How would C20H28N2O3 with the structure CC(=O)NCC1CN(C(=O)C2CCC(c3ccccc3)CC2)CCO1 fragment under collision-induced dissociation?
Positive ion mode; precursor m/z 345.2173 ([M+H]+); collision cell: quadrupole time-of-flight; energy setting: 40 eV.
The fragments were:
- w [0-5%]: 141.1022 [C7H13N2O+]
- m [5-30%]: 81.0699 [C6H9+] / 117.0702 [C9H9+] / 117.1024 [C5H13N2O+] / 159.1142 [C7H15N2O2+]
- s [30-100%]: 91.0543 [C7H7+] / 100.0758 [C5H10NO+]
Collision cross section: 190.2
